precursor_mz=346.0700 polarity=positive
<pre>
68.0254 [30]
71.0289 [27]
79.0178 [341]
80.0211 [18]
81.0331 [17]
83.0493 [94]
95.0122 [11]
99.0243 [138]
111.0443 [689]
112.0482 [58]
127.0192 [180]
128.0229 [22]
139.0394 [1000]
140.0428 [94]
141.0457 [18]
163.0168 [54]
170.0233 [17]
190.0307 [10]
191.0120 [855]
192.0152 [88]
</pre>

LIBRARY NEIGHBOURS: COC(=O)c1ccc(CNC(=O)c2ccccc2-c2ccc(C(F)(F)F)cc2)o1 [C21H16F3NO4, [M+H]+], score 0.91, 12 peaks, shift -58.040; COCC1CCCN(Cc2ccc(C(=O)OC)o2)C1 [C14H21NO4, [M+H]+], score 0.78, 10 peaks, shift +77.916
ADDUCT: [M+H]+
NEUTRAL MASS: 345.0624
FORMULA: C15H11F4NO4
GROUPS: ester, amide, methoxy, benzene ring, furan, trifluoromethyl, aryl fluoride
SMILES: COC(=O)c1ccc(CNC(=O)c2ccc(F)cc2C(F)(F)F)o1
INSTRUMENT: Bruker timsTOF Pro 2
COLLISION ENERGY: 40 eV
CCS: 172.5
